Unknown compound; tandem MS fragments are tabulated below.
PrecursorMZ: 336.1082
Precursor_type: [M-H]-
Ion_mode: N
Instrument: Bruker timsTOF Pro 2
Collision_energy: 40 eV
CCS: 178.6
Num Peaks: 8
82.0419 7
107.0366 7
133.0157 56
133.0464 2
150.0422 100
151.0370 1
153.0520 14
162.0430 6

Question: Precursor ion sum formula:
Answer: C15H13F3N5O-
Question: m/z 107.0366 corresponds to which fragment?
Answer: C4H3N4-
Question: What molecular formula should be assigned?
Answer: C15H14F3N5O
Question: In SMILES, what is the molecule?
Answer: CC(CNc1nc(=O)c2cn[nH]c2[nH]1)c1ccc(C(F)(F)F)cc1
Question: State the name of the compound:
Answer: 6-({2-[4-(trifluoromethyl)phenyl]propyl}amino)-1H,4H,7H-pyrazolo[3,4-d]pyrimidin-4-one
